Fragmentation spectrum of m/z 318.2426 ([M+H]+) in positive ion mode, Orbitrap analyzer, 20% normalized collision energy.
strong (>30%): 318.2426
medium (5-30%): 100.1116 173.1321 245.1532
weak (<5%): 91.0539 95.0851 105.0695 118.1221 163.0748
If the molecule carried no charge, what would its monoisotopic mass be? 317.2355. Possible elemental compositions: C20H31NO2 (-0.5 ppm), C15H32ClN5 (+2.2 ppm), C13H31N7S (-2.7 ppm), C17H32FNO3 (-4.1 ppm), C13H28FN7O (+4.4 ppm). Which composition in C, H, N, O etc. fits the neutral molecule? C20H31NO2. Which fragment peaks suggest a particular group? 91.0539 = benzyl/tropylium. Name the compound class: Benzenoids > Benzene and substituted derivatives. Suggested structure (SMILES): CCN(CC)CCOC(=O)C(c1ccccc1)C1CCCCC1. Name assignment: drofenine.
